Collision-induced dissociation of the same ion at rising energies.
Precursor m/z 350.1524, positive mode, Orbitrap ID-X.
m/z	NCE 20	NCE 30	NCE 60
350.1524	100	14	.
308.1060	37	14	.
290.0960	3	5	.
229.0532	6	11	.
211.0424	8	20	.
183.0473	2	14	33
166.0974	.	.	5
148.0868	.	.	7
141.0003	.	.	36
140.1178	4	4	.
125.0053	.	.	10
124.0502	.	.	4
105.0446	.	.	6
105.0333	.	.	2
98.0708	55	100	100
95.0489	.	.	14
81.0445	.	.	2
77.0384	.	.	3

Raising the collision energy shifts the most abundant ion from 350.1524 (C17H24N3O3S+) to 98.0708 (C4H8N3+).
Question: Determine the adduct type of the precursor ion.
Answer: [M+H]+
Question: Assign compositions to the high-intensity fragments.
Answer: 308.1060 C14H18N3O3S+; 211.0424 C10H11O3S+; 183.0473 C9H11O2S+; 141.0003 C6H5O2S+; 98.0708 C4H8N3+
Question: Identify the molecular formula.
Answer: C17H23N3O3S
Question: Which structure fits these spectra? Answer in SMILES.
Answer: c1c(C)nn(C(C)C)c1NC(=O)CCCS(=O)(=O)c1ccccc1
